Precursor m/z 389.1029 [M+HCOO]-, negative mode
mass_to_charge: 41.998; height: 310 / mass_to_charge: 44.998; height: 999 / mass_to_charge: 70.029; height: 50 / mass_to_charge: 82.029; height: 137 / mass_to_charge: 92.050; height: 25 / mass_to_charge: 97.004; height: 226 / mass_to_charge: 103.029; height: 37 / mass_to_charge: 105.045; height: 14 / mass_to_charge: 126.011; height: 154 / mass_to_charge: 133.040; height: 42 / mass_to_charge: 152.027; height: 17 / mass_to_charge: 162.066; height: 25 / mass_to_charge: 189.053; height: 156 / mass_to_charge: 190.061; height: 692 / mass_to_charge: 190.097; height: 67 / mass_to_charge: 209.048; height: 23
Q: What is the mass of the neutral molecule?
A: 344.1040
Q: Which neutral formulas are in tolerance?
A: C14H26ClFO2S2 (+0.1 ppm), C17H17ClN4O2 (+2.0 ppm), C15H13FN6O3 (+4.0 ppm); 48 CHNOPSFCl formulas within 5 ppm
Q: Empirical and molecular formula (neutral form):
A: C17H17ClN4O2
Q: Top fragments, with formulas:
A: 133.040 C7H5N2O-, 97.004 C3HN2O2-, 82.029 C4H4NO-, 70.029 C3H4NO-, 41.998 CNO-
Q: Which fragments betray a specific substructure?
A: 41.998 = cyanate
Q: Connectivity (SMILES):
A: O=C(CN1CCN(c2cccc(Cl)c2)C1=O)NCc1cccnc1
Q: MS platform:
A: Orbitrap ID-X
Q: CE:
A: NCE 60
